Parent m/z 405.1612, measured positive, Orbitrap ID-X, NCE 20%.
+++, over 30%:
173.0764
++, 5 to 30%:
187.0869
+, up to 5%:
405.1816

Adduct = [M+H]+
Neutral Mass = 404.1536
Formula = C24H21FN2O3
Fragments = 187.0869 C11H11N2O+, 173.0764 C12H10F+
Class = Benzenoids / Naphthalenes
Name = ONO-AE3-208
Smiles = CC(C(=O)Nc1cc(C#N)ccc1CCCC(=O)O)c1ccc(F)c2ccccc12
